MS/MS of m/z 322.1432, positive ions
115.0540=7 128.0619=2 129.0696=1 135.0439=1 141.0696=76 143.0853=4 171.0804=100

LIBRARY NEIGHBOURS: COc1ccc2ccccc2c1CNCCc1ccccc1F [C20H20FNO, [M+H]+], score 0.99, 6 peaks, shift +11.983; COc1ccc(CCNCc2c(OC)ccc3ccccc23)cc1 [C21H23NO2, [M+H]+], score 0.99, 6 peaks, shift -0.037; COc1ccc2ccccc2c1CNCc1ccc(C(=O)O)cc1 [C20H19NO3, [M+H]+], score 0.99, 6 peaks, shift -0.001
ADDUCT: [M+H]+
NEUTRAL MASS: 321.1365
FORMULA: C20H19NO3
FRAGMENTS: 171.0804 C12H11O+, 141.0696 C11H9+, 115.0540 C9H7+
SMILES: c1cccc2c(CNCc3ccc4c(c3)OCO4)c(OC)ccc12
INSTRUMENT: Orbitrap ID-X
COLLISION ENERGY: stepped or merged NCE 15/20/60
